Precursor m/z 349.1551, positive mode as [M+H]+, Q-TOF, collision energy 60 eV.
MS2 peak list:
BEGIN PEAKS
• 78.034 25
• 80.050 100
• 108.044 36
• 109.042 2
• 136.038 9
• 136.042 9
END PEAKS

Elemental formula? C21H20N2O3. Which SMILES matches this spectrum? O=C(Cn1ccccc1=O)NCCOc1ccccc1-c1ccccc1.
